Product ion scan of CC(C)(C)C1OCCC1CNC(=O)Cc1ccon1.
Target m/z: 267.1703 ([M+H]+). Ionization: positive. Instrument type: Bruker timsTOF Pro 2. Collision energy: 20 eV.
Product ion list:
strong (>30%): 110.0240 127.0509 139.0508 267.1707
medium (5-30%): 81.0701 97.1016 123.1176 140.1442 141.1281
weak (<5%): 85.0651 249.1604
Ion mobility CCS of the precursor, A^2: 160.7
